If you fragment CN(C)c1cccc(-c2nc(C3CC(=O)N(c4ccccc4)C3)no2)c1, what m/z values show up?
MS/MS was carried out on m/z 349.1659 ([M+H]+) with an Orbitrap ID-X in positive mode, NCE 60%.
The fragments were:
strong (>30%): 106.0647 120.0803 138.0909 148.0752 160.0753
medium (5-30%): 42.0336 79.0538 132.0803
